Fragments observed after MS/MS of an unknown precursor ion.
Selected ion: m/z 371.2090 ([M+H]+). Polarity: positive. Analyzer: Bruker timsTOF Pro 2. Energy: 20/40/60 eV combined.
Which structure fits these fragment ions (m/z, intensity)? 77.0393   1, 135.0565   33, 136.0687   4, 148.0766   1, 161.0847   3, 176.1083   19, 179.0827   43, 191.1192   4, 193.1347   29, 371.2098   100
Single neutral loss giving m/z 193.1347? C9H10N2O2
Determine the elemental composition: C20H26N4O3
Total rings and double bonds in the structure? 10
Proposed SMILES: COc1ccc(C2CCN(C(=O)c3n[nH]c4c3CC(C)OC4C)CC2)nc1
